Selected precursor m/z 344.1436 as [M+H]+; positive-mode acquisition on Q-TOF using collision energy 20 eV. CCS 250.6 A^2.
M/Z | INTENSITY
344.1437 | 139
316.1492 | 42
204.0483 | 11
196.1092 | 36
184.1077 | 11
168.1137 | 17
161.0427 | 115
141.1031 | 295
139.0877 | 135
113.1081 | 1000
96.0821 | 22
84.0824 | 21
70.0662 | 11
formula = C18H21N3O2S
smiles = O=C(NCCc1csc2ccccc12)N1CCN(C2CC2)C(=O)C1
